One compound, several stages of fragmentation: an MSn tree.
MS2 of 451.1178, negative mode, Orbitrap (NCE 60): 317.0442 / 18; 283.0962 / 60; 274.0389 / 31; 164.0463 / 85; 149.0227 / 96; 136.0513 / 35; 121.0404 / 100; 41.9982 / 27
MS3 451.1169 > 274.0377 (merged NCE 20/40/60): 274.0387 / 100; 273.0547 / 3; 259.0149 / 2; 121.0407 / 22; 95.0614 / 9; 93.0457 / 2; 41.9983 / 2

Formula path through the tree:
C23H20ClN4O4- -(C10H11NO2)-> C13H9ClN3O2-
What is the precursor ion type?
[M-H]-
Which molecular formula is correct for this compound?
C23H21ClN4O4
Inferred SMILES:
COc1ccccc1CCNC(=O)c1cn(C)c2c(=O)n(-c3ccc(Cl)cc3)c(=O)[nH]c12
